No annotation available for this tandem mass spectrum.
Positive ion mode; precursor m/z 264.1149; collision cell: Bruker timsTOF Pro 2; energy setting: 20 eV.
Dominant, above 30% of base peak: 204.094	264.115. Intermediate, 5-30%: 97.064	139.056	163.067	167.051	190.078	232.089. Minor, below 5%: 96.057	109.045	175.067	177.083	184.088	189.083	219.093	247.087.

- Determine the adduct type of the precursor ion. [M+H]+
- Suggest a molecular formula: C13H14FN3O2
- Any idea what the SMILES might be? O=C(OC)C(Nc1cnn(C)c1)c1ccccc1F
